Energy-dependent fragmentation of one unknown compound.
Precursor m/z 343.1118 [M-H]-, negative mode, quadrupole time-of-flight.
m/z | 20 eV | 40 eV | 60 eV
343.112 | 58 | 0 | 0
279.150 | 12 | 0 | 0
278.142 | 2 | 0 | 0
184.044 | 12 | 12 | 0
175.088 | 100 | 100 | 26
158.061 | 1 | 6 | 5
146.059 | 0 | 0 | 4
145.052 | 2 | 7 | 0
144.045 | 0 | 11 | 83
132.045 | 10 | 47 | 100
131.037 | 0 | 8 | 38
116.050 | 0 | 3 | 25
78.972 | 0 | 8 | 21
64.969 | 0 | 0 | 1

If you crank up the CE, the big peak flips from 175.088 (C10H11N2O-) to 132.045 (C8H6NO-).
1. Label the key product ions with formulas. 184.044 C8H10NO2S-, 175.088 C10H11N2O-, 144.045 C9H6NO-, 132.045 C8H6NO-, 131.037 C8H5NO-, 116.050 C8H6N-, 78.972 HNO2S-
2. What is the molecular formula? C18H20N2O3S
3. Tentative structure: O=S(=O)(Cc1cccc(C)c1)NCCN1C(=O)Cc2ccccc21
